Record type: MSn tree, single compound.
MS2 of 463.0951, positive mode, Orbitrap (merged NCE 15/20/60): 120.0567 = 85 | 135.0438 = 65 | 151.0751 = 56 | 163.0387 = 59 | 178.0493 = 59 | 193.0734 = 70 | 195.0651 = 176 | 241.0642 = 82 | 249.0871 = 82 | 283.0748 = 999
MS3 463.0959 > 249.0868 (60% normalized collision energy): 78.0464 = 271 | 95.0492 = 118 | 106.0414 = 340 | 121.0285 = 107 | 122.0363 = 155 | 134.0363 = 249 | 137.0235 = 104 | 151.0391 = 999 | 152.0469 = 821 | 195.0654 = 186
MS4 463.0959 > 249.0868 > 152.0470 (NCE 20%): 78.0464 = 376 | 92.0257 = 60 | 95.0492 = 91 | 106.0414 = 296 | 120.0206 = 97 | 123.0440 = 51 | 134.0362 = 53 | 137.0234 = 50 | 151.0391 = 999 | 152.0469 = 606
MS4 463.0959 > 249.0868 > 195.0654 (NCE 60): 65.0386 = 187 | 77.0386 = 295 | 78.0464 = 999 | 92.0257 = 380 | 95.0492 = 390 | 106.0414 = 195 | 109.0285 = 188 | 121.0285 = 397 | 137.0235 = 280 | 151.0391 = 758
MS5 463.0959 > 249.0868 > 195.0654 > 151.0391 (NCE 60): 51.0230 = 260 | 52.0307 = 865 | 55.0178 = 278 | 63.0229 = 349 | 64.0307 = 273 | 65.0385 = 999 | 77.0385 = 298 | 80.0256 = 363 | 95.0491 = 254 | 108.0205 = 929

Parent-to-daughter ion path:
C19H20ClN6O4S+ -(C7H7ClN4S)-> C12H13N2O4+ -(C4H5N2O)-> C8H8O3+
C19H20ClN6O4S+ -(C7H7ClN4S)-> C12H13N2O4+ -(C2H2N2)-> C10H11O4+ -(C2H4O)-> C8H7O3+
{"adduct": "[M+H]+", "formula": "C19H19ClN6O4S", "smiles": "COc1ccc(C=NNC(=O)CSc2nnnn2-c2ccc(Cl)cc2)c(OC)c1OC"}
